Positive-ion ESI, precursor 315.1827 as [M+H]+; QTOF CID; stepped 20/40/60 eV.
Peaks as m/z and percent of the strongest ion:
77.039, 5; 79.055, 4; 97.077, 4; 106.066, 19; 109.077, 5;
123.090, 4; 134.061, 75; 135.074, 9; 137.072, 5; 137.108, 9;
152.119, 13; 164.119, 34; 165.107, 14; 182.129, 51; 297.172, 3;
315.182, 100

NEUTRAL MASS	314.1743
PRECURSOR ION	C17H23N4O2+
FRAGMENTS	182.129 C9H16N3O+, 164.119 C9H14N3+, 152.119 C8H14N3+, 134.061 C8H8NO+, 106.066 C7H8N+
FORMULA	C17H22N4O2
GROUPS	amide; pyridine; imidazole
SMILES	CCn1ccnc1C1OCCC1NC(=O)Cc1ccc(C)nc1
